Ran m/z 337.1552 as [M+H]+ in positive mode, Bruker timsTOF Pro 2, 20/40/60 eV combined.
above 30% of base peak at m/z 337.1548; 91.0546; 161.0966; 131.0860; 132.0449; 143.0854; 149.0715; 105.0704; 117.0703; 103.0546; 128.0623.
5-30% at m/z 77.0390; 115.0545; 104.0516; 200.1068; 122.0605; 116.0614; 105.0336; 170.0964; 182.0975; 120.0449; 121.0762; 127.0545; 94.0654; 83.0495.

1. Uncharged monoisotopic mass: 336.1474
2. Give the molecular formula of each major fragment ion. 161.0966 C11H13O+, 149.0715 C8H9N2O+, 143.0854 C11H11+, 131.0860 C10H11+, 91.0546 C7H7+
3. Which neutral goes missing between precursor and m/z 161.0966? C9H8N2O2
4. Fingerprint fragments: 77.0390 = phenyl
5. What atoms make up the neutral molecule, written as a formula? C20H20N2O3
6. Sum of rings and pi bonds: 12
7. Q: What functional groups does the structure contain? benzene ring
8. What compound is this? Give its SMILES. c1ccc(OCc2noc(C3(c4ccccc4)CCOCC3)n2)cc1
